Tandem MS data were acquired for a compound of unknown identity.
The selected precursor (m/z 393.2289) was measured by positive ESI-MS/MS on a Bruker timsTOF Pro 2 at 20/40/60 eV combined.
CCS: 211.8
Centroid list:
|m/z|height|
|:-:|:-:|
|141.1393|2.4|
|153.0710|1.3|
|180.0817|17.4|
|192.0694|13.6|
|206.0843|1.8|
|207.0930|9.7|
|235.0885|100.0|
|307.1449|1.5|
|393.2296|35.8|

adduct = [M+H]+
formula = C23H28N4O2
smiles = CCC(CO)N1CCN(C(=O)c2ccc3c(c2)ncn3-c2cccc(C)c2)CC1
